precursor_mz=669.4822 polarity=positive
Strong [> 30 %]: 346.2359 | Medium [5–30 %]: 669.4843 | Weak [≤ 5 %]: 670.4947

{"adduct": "[2M+Na]+", "formula": "C19H33NO3", "fragments": "346.2359 C19H33NNaO3+", "instrument": "Bruker timsTOF Pro 2", "collision_energy": "20 eV", "ccs": "273.0"}
